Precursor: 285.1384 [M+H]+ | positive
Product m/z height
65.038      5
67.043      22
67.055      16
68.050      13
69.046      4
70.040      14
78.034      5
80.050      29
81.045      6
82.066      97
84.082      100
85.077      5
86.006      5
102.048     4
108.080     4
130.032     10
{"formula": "C12H20N4O2S", "fragments": "84.082 C5H10N+, 82.066 C5H8N+, 80.050 C5H6N+, 67.055 C5H7+, 67.043 C4H5N+", "diagnostic_ions": "84.082 = tetrahydropyridinium (piperidine type)", "smiles": "C(CS(=O)(=O)N1CCCC(n2ccnn2)C1)C1CC1", "name": "1-(2-cyclopropylethanesulfonyl)-3-(1H-1,2,3-triazol-1-yl)piperidine", "instrument": "Bruker timsTOF Pro 2", "collision_energy": "60 eV", "ccs": "167.3"}
